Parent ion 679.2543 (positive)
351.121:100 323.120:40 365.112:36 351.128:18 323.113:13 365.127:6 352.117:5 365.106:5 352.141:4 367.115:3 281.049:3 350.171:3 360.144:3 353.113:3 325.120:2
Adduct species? [2M+Na]+. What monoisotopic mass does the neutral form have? 328.1336. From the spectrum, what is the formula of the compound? C17H17FN4O2. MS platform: Bruker timsTOF Pro 2. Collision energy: 20 eV. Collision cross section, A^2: 251.8.
